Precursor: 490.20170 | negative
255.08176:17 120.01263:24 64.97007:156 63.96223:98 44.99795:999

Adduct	[M+HCOO]-
Formula	C23H31N3O4S
Smiles	N1(S(=O)(=O)CCNC(=O)CCCc2ccccc2)CCN(c2ccccc2OC)CC1
Instrument	Orbitrap ID-X
Collision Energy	NCE 60
